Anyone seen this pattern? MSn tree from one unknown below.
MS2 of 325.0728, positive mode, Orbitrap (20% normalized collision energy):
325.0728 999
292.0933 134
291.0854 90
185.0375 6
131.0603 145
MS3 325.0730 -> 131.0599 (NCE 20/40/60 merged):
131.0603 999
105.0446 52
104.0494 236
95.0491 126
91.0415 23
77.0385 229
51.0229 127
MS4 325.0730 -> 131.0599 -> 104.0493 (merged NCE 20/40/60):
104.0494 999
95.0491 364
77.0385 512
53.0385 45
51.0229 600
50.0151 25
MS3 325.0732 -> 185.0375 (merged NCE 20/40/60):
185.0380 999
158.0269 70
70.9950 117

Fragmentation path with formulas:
C14H12F3N4S+ -(C6H5F3N2S)-> C8H7N2+ -(CHN)-> C7H6N+
Precursor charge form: [M+H]+
Composition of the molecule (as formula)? C14H11F3N4S
Structure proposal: Cc1cc(C(F)(F)F)nc(SCc2nc3ccccc3[nH]2)n1
